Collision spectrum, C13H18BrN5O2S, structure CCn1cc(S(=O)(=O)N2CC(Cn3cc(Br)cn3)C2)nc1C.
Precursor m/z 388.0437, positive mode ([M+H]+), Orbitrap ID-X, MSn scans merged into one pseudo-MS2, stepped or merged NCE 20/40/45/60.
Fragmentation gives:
mz,intensity,formula
56.049,35,C3H6N+
68.049,3,C4H6N+
94.065,6,C6H8N+
109.076,8,C6H9N2+
111.092,6,C6H11N2+
119.060,4,C7H7N2+
120.068,3,C7H8N2+
137.107,8,
158.955,5,C4H4BrN2+
184.971,8,C6H6BrN2+
191.048,44,
198.986,15,C7H8BrN2+
202.064,4,C7H12N3O2S+
242.096,10,C10H16N3O2S+
388.043,100,C13H19BrN5O2S+
